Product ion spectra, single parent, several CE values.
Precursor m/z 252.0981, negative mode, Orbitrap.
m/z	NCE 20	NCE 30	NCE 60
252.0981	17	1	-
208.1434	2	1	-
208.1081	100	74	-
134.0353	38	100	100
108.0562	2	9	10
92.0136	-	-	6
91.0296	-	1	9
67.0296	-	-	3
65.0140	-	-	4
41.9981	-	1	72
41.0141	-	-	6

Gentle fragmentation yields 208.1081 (C10H14N3O2-) as the main ion, while stronger fragmentation makes 134.0353 (C6H4N3O-) the main ion.
{"adduct": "[M-H]-", "fragments": "208.1081 C10H14N3O2-, 134.0353 C6H4N3O-, 41.9981 CNO-", "formula": "C11H15N3O4", "smiles": "Cc1nc(NC(=O)OC(C)(C)C)ncc1C(=O)O"}
